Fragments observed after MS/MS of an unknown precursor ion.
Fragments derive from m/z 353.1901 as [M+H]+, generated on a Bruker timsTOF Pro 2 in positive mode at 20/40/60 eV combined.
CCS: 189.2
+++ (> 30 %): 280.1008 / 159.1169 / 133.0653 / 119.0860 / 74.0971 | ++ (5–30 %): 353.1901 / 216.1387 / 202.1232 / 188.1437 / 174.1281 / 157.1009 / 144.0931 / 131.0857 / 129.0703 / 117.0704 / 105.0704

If [M+H]+ is correct, the neutral compound is 353.1901 - 1.0073 = 352.1828 Da.
Taking C18H28N2O3S from the 46 candidates at 10 ppm (+2.2 ppm error, RDBE 6).
MS2 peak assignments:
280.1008 C14H18NO3S+, loss of diethylamine (C4H11N)
188.1437 C13H18N+, loss of C5H11NO3S
159.1169 C12H15+, loss of C6H14N2O3S
144.0931 C11H12+, loss of C7H17N2O3S
131.0857 C10H11+, loss of C8H18N2O3S
129.0703 C10H9+, loss of C8H20N2O3S
119.0860 C9H11+, loss of C9H18N2O3S
105.0704 C8H9+, loss of C10H20N2O3S
74.0971 C4H12N+, loss of C14H17NO3S
Possible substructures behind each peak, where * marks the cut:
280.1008 *S(=O)(=O)CC(=O)N1CCC(c2ccc(C)cc2C)C1
159.1169 *CCC(C*)c1ccc(C)cc1C
119.0860 *C(*)c1ccc(C)cc1C
105.0704 *c1ccc(C)cc1C
What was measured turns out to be CCN(CC)S(=O)(=O)CC(=O)N1CCC(c2ccc(C)cc2C)C1, i.e. C18H28N2O3S.
